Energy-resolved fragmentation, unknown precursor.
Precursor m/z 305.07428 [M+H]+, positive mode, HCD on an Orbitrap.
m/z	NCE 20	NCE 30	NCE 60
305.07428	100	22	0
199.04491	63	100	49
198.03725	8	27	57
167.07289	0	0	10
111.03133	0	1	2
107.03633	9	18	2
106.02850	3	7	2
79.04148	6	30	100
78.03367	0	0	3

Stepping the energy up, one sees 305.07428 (C18H13N2OS+) lose its lead to 79.04148 (C5H5N+).
Question: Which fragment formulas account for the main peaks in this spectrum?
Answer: 199.04491 C12H9NS+, 198.03725 C12H8NS+, 167.07289 C12H9N+, 107.03633 C6H5NO+, 79.04148 C5H5N+
Question: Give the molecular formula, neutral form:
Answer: C18H12N2OS
Question: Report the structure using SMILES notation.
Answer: O=C(c1ccncc1)N1c2ccccc2Sc2ccccc21
